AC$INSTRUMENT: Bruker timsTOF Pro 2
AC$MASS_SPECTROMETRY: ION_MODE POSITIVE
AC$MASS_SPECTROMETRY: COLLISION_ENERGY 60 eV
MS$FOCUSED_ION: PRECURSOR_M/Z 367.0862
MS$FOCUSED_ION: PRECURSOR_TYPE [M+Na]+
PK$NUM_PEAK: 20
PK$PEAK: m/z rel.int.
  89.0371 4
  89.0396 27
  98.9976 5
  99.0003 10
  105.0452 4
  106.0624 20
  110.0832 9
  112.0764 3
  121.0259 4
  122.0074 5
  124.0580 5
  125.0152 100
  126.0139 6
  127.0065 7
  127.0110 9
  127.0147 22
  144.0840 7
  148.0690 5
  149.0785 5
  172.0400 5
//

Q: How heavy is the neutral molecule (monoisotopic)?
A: 344.0961
Q: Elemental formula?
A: C15H21ClN2O3S
Q: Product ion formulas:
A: 148.0690 C5H12N2OS+; 125.0152 C7H6Cl+; 122.0074 C6H4NS+; 110.0832 C6H10N2+; 106.0624 C5H9NNa+; 89.0396 C7H5+
Q: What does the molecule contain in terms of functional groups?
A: amide, sulfonamide, benzene ring, piperidine, aryl chloride
Q: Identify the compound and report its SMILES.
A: O=C(CCNS(=O)(=O)Cc1ccccc1Cl)N1CCCCC1
